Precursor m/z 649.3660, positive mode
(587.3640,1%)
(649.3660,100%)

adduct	[M+H]+
formula	C30H48N8O8
rdbe	11
class	Organic Polymers > Polypeptides
name	proctolin
smiles	CC(C)CC(NC(=O)C(Cc1ccc(O)cc1)NC(=O)C(N)CCCN=C(N)N)C(=O)N1CCCC1C(=O)NC(C(=O)O)C(C)O
instrument	Orbitrap ID-X
collision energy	NCE 20
